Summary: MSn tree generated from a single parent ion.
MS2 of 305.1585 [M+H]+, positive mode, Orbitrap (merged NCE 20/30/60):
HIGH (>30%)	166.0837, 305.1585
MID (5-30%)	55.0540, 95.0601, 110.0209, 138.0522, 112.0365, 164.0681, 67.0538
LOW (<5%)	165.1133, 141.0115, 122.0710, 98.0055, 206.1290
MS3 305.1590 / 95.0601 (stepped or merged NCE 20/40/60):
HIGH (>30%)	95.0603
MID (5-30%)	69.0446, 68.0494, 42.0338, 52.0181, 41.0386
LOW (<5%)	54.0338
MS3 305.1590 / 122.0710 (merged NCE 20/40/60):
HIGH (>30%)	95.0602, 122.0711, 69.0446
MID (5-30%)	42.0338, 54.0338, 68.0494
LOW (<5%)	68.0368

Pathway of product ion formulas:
C13H20F3N4O+, minus C8H13F3N2O gives C5H7N2+
C13H20F3N4O+, minus C7H12F3NO gives C6H8N3+
Question: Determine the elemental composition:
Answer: C13H19F3N4O
Question: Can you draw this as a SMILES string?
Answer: CC(C(=O)NC1CCN(CC(F)(F)F)CC1)n1cccn1
